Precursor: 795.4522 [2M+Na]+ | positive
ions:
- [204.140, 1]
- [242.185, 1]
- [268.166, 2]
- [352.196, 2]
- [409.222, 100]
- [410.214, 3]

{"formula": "C21H30N4O3", "fragments": "409.222 C21H30N4NaO3+", "groups": "amide; methoxy; aniline nitrogen; benzene ring; pyrrolidine", "smiles": "C1(OC)CC(c2nnc(C)o2)N(C(=O)c2cccc(NC(C)C(C)C)c2C)C1", "instrument": "Bruker timsTOF Pro 2", "collision_energy": "60 eV", "ccs": "287.2"}
